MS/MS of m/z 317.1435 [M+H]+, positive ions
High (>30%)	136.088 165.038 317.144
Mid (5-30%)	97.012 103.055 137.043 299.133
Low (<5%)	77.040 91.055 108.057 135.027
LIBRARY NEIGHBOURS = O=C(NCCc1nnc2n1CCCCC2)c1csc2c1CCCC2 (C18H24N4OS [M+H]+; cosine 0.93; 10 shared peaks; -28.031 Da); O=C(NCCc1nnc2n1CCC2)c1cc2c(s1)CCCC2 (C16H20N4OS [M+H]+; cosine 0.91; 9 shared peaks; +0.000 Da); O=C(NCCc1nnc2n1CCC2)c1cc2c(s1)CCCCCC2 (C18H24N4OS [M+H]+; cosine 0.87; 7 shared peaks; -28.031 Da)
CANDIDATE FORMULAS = C16H20N4OS (+1.4 ppm), C14H27Cl2FO2 (-3.1 ppm), C8H19ClF2N8O (+7.5 ppm); 42 CHNOPSFCl formulas within 10 ppm
FORMULA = C16H20N4OS
PRECURSOR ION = C16H21N4OS+
GROUPS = amide; thiophene
SMILES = C1Cc2nnc(CCNC(=O)c3csc4c3CCCC4)n2C1
NAME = N-(2-{5H,6H,7H-pyrrolo[2,1-c][1,2,4]triazol-3-yl}ethyl)-4,5,6,7-tetrahydro-1-benzothiophene-3-carboxamide
INSTRUMENT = Bruker timsTOF Pro 2
COLLISION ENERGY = 20/40/60 eV combined
CCS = 181.3
